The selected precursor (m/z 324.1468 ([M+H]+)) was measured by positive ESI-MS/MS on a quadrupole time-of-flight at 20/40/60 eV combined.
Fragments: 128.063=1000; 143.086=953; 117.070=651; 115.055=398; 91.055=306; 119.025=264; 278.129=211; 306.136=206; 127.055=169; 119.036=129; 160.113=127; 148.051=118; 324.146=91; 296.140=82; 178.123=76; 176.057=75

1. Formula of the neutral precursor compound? C17H17N5O2
2. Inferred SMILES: O=C(NCC1CCC(c2ccccc2)O1)c1ccc2[nH]nnc2n1
